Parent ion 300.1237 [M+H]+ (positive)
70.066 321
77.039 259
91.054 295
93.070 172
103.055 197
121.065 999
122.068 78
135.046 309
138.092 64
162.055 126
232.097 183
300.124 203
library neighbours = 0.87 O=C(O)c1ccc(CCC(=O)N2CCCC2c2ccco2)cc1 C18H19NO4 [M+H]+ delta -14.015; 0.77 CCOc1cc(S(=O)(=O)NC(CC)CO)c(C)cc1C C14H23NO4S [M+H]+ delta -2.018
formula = C17H17NO4
diagnostic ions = 91.054 = benzyl/tropylium; 77.039 = phenyl; 70.066 = pyrrolinium (proline/pyrrolidine immonium)
groups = carboxylic acid, amide, benzene ring, pyrrolidine, furan
smiles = O=C(O)c1cccc(CC(=O)N2CCCC2c2ccco2)c1
instrument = Bruker timsTOF Pro 2
collision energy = stepped 20/40/60 eV
ccs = 169.4
